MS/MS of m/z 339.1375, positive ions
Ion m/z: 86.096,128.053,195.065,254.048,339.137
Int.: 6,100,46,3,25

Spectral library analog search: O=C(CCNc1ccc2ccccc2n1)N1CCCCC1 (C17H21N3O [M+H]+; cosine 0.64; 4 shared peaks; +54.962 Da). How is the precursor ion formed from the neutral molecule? [M+H]+. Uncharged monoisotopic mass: 338.1300. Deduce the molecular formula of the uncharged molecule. C16H22N2O4S. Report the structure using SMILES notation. COc1cc(C(=O)NC(=S)N2CCCCC2)cc(OC)c1OC. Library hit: 3,4,5-trimethoxy-N-(1-piperidinylcarbothioyl)benzamide. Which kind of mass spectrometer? Orbitrap ID-X. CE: NCE 15.
